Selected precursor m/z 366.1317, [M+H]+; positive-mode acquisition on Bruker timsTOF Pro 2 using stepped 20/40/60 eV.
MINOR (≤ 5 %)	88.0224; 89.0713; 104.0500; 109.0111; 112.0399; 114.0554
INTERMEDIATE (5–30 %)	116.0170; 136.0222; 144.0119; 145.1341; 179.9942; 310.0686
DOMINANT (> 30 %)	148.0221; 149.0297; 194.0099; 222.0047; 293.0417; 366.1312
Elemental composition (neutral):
C17H23N3O2S2
Suggested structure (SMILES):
CN(CC(=O)NC(C)(C)C)C(=O)CSCc1nc2ccccc2s1
